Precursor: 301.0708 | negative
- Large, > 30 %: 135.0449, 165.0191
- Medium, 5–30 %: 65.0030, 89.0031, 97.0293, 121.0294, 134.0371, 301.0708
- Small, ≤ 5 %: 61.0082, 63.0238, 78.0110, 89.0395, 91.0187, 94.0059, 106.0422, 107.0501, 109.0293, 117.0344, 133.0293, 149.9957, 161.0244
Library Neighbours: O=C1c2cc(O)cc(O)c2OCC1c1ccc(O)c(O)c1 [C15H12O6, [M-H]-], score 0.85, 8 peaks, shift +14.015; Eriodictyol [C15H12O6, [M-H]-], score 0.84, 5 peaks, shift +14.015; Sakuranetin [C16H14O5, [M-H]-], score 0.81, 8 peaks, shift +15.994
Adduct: [M-H]-
Neutral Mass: 302.0790
Formula: C16H14O6
Precursor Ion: C16H13O6-
Class: Flavonoids / O-methylated flavonoids
Np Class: Shikimates and Phenylpropanoids / Flavonoids
Smiles: COc1cc(O)c2c(c1)OC(c1cc(O)cc(O)c1)CC2=O
Name: Blumeatin
Instrument: Orbitrap ID-X, MSn scans merged into one pseudo-MS2
Collision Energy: NCE 20/30/40/60 merged
